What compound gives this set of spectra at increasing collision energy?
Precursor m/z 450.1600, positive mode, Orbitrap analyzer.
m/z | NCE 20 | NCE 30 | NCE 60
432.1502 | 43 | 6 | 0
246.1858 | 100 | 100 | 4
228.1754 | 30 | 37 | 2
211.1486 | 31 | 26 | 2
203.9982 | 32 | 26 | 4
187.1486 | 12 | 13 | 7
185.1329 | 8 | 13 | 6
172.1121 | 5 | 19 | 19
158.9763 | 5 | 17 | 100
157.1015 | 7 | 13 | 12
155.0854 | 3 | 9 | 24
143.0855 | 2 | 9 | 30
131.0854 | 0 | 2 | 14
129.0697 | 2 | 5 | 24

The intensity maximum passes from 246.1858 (C16H24NO+) at low energy to 158.9763 (C7H5Cl2+) at high energy.
Adduct: [M+H]+
Formula: C24H29Cl2NO3
Class: Tetrahydroisoquinolines
Smiles: c1(CC(=O)N2C(CO)Cc3c(CCC(C)(C)O)cccc3C2C)c(Cl)cccc1Cl
Name: Mevidalen
